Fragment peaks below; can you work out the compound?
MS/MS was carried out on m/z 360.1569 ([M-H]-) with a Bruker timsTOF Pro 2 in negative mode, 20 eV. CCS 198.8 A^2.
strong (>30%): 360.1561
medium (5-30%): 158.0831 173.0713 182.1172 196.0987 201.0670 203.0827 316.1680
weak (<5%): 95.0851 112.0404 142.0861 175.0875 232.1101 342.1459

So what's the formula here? C18H23N3O5
Enter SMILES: O=C(O)CN(C(=O)C1CC(=O)N(Cc2ccccn2)C1)C1CCOCC1
Proper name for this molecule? 2-[N-(oxan-4-yl)-1-{5-oxo-1-[(pyridin-2-yl)methyl]pyrrolidin-3-yl}formamido]acetic acid
